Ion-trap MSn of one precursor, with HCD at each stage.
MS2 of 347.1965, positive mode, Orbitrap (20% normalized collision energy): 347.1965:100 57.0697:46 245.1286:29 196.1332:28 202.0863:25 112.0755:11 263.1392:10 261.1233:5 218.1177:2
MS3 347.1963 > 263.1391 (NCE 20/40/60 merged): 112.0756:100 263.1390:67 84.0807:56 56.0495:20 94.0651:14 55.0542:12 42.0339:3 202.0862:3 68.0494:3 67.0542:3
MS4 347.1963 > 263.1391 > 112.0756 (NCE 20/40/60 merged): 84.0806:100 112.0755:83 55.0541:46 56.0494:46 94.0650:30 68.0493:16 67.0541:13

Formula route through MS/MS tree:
C19H27N2O4+ -(C5H8O)-> C14H19N2O3+ -(C8H9NO2)-> C6H10NO+
Identify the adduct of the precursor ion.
[M+H]+
What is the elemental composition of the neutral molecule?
C19H26N2O4
Output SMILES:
CC(C)(C)C(=O)N1CCC(C(=O)Nc2ccc3c(c2)OCCO3)CC1
